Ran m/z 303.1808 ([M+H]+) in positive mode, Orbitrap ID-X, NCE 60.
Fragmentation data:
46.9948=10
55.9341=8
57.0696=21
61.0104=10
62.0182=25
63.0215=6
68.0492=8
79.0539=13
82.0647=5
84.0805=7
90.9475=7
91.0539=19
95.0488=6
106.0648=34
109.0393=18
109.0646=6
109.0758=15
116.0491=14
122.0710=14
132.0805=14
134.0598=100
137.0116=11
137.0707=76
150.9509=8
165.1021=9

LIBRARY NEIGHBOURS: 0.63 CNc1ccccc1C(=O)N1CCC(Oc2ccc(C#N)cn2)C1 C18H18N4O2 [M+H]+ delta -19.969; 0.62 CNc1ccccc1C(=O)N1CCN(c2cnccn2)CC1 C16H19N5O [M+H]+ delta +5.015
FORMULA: C16H22N4O2
PRECURSOR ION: C16H23N4O2+
FRAGMENTS: 137.0707 C7H9N2O+, 134.0598 C8H8NO+, 106.0648 C7H8N+, 91.0539 C7H7+, 57.0696 C4H9+
DIAGNOSTIC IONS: 57.0696 = butyl cation
SMILES: CNc1ccccc1C(=O)N1CCC(N2CCNC2=O)CC1
